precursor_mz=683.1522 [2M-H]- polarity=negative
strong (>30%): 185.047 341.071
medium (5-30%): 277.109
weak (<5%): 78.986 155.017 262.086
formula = C16H14N4O3S
smiles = c1(S(C)(=O)=O)cccc(C(=O)Nc2cccc(-c3nnc[nH]3)c2)c1
instrument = Bruker timsTOF Pro 2
collision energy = 60 eV
ccs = 249.7
